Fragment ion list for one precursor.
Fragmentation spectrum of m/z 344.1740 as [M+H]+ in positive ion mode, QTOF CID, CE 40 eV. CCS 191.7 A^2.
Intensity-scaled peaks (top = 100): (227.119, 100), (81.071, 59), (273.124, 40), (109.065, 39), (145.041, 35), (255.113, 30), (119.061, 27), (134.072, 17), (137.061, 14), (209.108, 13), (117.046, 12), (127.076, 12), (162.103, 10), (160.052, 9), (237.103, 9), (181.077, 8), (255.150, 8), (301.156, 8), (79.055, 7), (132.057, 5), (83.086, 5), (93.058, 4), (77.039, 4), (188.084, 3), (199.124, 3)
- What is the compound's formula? C17H21N5O3
- Structure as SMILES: n1nnc(-c2cccc(NC(=O)C3CCC(C(=O)O)CC3)c2)n1CC
- Name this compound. (1r,4r)-4-{[3-(1-ethyl-1H-1,2,3,4-tetrazol-5-yl)phenyl]carbamoyl}cyclohexane-1-carboxylic acid
